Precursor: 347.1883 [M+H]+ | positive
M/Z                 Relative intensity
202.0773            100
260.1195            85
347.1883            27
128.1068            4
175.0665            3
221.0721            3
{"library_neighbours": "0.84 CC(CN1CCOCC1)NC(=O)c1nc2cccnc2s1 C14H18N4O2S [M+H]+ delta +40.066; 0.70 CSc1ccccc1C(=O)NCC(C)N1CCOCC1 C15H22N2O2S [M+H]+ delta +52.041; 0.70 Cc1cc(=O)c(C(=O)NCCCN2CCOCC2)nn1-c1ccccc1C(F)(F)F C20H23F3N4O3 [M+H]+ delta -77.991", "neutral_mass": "346.1805", "formula": "C18H23FN4O2", "precursor_ion": "C18H24FN4O2+", "fragments": "260.1195 C14H15FN3O+; 202.0773 C11H9FN3+; 128.1068 C7H14NO+", "smiles": "Cc1nc2cc(F)cc(C(=O)NC(C)CN3CCOCC3)c2nc1C", "instrument": "Orbitrap ID-X", "collision_energy": "merged NCE 20/30/60"}
